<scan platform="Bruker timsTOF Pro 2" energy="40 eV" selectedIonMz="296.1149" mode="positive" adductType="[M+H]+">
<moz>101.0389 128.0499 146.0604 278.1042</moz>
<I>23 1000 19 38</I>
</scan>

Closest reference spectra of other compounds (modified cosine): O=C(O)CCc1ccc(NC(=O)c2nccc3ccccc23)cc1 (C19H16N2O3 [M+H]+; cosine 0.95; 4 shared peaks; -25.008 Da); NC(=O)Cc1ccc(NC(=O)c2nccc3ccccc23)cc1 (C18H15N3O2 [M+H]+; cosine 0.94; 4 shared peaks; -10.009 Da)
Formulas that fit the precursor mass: C9H18ClF4N3O (+0.6 ppm), C12H14FN5O3 (-1.5 ppm), C15H13N5O2 (+2.4 ppm), C10H13F4N5O (+6.8 ppm); 29 CHNOPSFCl formulas within 10 ppm
Based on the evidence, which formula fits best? C15H13N5O2
Fragmentation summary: 278.1042 C15H12N5O+, 128.0499 C9H6N+
Best-matching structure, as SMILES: NC(=O)Cn1ccc(NC(=O)c2nccc3ccccc23)n1
Name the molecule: N-[1-(carbamoylmethyl)-1H-pyrazol-3-yl]isoquinoline-1-carboxamide
